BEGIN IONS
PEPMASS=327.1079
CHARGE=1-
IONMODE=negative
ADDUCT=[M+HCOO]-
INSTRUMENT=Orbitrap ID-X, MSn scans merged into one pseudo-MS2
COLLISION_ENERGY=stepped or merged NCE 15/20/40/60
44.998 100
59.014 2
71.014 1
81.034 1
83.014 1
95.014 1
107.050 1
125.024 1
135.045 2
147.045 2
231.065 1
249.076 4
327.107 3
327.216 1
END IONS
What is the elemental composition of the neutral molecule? C14H18O6. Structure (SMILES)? COC(=O)CC(O)C1OC(c2ccccc2)C(O)C1O. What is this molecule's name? methyl 3-(3,4-dihydroxy-5-phenyloxolan-2-yl)-3-hydroxypropanoate.
